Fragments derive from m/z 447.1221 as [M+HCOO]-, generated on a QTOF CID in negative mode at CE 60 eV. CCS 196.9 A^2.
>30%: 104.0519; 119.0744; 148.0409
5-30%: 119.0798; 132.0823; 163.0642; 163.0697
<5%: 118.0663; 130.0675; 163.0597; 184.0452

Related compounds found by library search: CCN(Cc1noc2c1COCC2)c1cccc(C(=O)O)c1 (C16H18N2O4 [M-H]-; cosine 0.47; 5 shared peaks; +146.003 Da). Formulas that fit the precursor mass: C12H18N8O8 (-2.1 ppm), C20H22N2O5S (-2.6 ppm), C21H24ClN2O2P (-6.2 ppm); 177 CHNOPSFCl formulas within 10 ppm. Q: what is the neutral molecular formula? C20H22N2O5S. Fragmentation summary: 148.0409 C8H6NO2-; 119.0744 C8H9N-; 104.0519 C7H6N-. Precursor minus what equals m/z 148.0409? C13H17NO5S. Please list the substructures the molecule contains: ester; amide; sulfonamide; benzene ring. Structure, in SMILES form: CCNS(=O)(=O)c1ccc(C(=O)OCC(=O)N2CCCc3ccccc32)cc1.
